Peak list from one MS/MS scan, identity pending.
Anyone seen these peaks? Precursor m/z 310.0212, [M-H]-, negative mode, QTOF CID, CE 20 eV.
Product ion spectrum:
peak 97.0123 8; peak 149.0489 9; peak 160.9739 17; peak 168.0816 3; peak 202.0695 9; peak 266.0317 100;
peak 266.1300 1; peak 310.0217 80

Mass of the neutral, [M-H]- basis: 310.0212 + 1.0073 = 311.0285 Da
Note: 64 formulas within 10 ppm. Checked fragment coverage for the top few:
C10H9ClF3N3O3 +0.1 ppm, 86%
C13H13NO4S2 -0.4 ppm, 99%
C9H9F3N3O4P +0.6 ppm, 86%
C9H10FNO10 -1.3 ppm, 86%
C8H14ClN5O2S2 +2.4 ppm, 92%
Highest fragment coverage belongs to C13H13NO4S2, which deviates by -0.4 ppm and has RDBE 8.
Peak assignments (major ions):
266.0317 C12H12NO2S2-, loss of carbon dioxide (CO2)
160.9739 C5H5O2S2-, loss of C8H7NO2
149.0489 C8H7NO2-, loss of C5H5O2S2
97.0123 C5H5S-, loss of C8H7NO4S
Rough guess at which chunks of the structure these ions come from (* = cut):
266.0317 *c1cccc(C)c1NS(=O)(=O)c1ccc(C)s1
160.9739 *S(=O)(=O)c1ccc(C)s1
149.0489 *Nc1c(C)cccc1C(=O)O
97.0123 *c1ccc(C)s1
In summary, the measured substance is Cc1ccc(S(=O)(=O)Nc2c(C)cccc2C(=O)O)s1, of composition C13H13NO4S2.
